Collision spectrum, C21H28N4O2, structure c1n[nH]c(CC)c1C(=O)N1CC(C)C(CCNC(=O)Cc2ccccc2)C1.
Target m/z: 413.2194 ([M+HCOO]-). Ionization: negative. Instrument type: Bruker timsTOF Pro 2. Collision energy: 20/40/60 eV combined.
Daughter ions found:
367.2144 / 100, 275.1521 / 72, 91.0560 / 7, 232.1473 / 3
Collision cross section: 194.5
